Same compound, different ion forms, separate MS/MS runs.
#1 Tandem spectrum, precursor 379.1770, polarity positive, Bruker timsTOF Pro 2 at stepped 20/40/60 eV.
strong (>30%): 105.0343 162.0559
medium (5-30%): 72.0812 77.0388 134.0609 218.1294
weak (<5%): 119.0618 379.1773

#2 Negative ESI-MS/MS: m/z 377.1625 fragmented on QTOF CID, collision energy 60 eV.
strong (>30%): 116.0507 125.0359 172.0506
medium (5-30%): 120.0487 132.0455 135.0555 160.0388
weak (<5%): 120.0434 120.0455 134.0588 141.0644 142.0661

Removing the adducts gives 378.1697 from 379.1770 as [M+H]+, 378.1698 from 377.1625 as [M-H]-.
Q: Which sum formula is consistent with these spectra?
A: C21H22N4O3
Q: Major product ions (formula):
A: from the [M-H]- precursor, 172.0506 C9H6N3O-; 160.0388 C9H6NO2-; 135.0555 C7H7N2O-; 132.0455 C8H6NO-; 116.0507 C8H6N-
Q: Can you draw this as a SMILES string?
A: N(CC(=O)NC(c1nc(-c2ccccc2)no1)C(C)C)C(=O)c1ccccc1
